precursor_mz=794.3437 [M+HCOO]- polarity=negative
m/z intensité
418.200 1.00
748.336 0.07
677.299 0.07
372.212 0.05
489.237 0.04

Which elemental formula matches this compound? C39H51N5O8S. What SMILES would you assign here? C(CC(=O)N1Cc2ccccc2C#Cc2ccccc21)NC(=O)CCOCCOCCOCCOCCNC(=O)CCCCC1SCC2NC(=O)NC21. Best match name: DBCO-PEG4-Biotin. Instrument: Orbitrap ID-X. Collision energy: 20% (normalized).
